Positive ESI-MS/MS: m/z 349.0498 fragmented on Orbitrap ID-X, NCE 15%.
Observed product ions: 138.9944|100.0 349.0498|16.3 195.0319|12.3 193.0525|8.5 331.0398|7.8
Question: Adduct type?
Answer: [M+H]+
Question: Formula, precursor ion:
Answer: C17H15Cl2N2O2+
Question: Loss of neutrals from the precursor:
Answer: H2O (water) to 331.0398
Question: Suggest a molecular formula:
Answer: C17H14Cl2N2O2
Question: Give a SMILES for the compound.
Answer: CC1=NN(C(=O)c2ccccc2Cl)C(O)(c2ccc(Cl)cc2)C1
